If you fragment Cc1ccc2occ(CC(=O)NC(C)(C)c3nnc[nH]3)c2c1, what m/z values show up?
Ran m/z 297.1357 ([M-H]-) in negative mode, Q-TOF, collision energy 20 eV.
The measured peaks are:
M/Z       Abund     annotation
125.084   100       C5H9N4-
108.057   56        C5H6N3-
297.137   38        C16H17N4O2-
188.072   21        C11H10NO2-
CCS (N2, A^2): 172.9
